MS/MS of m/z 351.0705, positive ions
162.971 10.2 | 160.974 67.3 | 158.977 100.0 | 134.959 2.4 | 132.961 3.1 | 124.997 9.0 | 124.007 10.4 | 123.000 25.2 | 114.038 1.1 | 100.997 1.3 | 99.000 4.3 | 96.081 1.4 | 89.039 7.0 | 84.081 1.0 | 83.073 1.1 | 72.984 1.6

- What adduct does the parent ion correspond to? [M+H]+
- Formula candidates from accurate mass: C14H20Cl2N2O2S (+2.8 ppm), C16H16FN2O2PS (-6.3 ppm), C10H16ClN6O4P (-7.7 ppm), C10H16F2O11 (-8.1 ppm); 133 CHNOPSFCl formulas within 10 ppm
- Determine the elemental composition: C14H20Cl2N2O2S
- Annotate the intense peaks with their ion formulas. 158.977 C7H5Cl2+; 124.007 C7H5Cl+; 123.000 C7H4Cl+; 89.039 C7H5+
- Key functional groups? primary amine; sulfonamide; benzene ring; piperidine; aryl chloride
- Structure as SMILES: c1cc(CS(=O)(=O)N2CCCC(C(C)N)C2)cc(Cl)c1Cl
- Which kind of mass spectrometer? Bruker timsTOF Pro 2
- CE: 60 eV
- CCS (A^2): 178.9
